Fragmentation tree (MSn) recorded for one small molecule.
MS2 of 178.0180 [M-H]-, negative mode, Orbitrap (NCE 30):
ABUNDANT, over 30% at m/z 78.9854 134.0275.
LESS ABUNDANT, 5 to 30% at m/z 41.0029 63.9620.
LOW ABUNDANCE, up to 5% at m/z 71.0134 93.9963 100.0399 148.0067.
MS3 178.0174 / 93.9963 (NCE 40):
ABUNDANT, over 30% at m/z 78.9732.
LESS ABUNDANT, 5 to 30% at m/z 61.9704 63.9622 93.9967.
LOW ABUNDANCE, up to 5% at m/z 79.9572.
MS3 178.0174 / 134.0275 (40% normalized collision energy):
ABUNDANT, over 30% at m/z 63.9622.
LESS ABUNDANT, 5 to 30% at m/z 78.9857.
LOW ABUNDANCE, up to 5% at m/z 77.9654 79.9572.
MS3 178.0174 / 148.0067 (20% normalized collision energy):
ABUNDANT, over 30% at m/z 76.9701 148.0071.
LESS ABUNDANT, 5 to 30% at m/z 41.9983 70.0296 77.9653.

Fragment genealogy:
C5H8NO4S-, minus C4H4O2 gives CH4NO2S-
C5H8NO4S-, minus CO2 gives C4H8NO2S-
C5H8NO4S-, minus CH2O gives C4H6NO3S-
Question: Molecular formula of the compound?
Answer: C5H9NO4S
Question: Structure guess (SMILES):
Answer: CS(=O)(=O)N1CC(C(=O)O)C1
